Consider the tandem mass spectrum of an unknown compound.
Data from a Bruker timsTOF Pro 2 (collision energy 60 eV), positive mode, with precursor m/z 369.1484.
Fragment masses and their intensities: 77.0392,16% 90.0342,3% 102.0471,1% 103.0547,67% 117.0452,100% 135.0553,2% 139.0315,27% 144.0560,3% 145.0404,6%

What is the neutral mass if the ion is [M+H]+? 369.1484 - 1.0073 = 368.1411 Da.
Mass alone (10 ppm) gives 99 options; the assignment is C20H21ClN4O, error +2.0 ppm, RDBE 12.
Which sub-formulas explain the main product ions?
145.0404 C8H5N2O+, loss of C12H17ClN2
139.0315 C8H8Cl+, loss of C12H14N4O
117.0452 C7H5N2+, loss of C13H17ClN2O
103.0547 C8H7+, loss of C12H15ClN4O
77.0392 C6H5+, loss of C14H17ClN4O; phenyl
The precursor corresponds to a C20H21ClN4O species with structure CC(c1ccc(Cl)cc1)N1CCN(C(=O)c2ccc3cc[nH]c3n2)CC1.
